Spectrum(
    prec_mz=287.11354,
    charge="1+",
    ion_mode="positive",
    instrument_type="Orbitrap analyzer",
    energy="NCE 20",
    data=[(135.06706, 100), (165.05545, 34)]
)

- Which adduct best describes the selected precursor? [M+H]+
- Neutral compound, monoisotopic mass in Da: 286.1066
- Which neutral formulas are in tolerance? C11H18ClF3N2O (+1.0 ppm), C14H14N4O3 (-1.1 ppm), C10H18F3N2O2P (+1.6 ppm), C8H15N8O2P (+2.5 ppm); 17 CHNOPSFCl formulas within 5 ppm
- From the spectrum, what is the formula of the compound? C14H14N4O3
- Which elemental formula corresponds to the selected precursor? C14H15N4O3+
- What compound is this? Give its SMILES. COc1cc2c(cc1CNc1n[nH]c(C)c1C#N)OCO2
